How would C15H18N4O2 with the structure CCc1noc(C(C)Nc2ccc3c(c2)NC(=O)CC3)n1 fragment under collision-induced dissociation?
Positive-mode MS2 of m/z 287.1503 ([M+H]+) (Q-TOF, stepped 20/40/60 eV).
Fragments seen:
strong (>30%): 189.1028 [C11H13N2O+]
medium (5-30%): 118.0649 [C8H8N+] 119.0729 [C8H9N+] 135.0916 [C8H11N2+]
weak (<5%): 91.0538 [C7H7+] 117.0575 [C8H7N+] 132.0680 [C8H8N2+] 133.0761 [C8H9N2+] 134.0840 [C8H10N2+] 147.0680 147.0917 [C9H11N2+] 161.0706 [C9H9N2O+]
